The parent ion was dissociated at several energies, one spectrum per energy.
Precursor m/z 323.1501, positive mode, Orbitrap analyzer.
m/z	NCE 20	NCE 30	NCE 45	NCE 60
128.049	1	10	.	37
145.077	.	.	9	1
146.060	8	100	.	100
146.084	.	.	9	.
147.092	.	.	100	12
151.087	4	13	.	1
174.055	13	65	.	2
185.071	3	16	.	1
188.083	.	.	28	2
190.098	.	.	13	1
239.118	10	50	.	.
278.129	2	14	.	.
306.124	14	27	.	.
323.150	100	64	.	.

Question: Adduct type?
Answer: [M+H]+
Question: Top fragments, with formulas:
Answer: 306.124 C18H16N3O2+; 278.129 C17H16N3O+; 239.118 C15H15N2O+; 185.071 C11H9N2O+; 151.087 C8H11N2O+; 128.049 C9H6N+
Question: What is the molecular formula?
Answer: C18H18N4O2
Question: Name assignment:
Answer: 3-[1-(ISOQUINOLINE-1-CARBONYL)PIPERIDIN-4-YL]-1,2-OXAZOL-5-AMINE
Question: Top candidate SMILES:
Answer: Nc1cc(C2CCN(C(=O)c3nccc4ccccc34)CC2)no1
